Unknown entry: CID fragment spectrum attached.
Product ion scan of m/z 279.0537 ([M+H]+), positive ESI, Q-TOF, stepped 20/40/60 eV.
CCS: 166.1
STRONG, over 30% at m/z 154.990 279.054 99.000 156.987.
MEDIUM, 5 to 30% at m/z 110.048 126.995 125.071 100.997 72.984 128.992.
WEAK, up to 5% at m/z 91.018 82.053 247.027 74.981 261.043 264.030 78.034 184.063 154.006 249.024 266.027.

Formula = C13H11ClN2O3
Smiles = COc1ncccc1NC(=O)c1ccc(O)c(Cl)c1
